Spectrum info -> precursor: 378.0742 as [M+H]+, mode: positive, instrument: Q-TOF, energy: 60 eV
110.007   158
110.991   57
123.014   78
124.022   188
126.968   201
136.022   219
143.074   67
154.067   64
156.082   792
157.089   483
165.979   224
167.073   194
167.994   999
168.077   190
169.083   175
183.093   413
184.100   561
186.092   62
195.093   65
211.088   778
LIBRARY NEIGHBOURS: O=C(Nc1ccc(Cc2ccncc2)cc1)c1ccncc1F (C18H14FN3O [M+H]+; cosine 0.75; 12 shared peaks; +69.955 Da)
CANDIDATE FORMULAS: C15H18F2NO4PS (+1.9 ppm), C20H15N3OS2 (+3.4 ppm), C17H11ClF3N5 (+3.8 ppm), C14H20ClN3O3S2 (+9.2 ppm), C12H14F3N7S2 (-9.3 ppm); 153 CHNOPSFCl formulas within 10 ppm
FORMULA: C20H15N3OS2
FRAGMENTS: 211.088 C13H11N2O+; 184.100 C12H12N2+; 183.093 C12H11N2+; 167.994 C7H6NS2+; 156.082 C11H10N+
RDBE: 15
GROUPS: amide; benzene ring; pyridine; thiophene; thiazole
SMILES: Cc1ccc(-c2cccnc2)cc1NC(=O)c1cnc(-c2ccsc2)s1
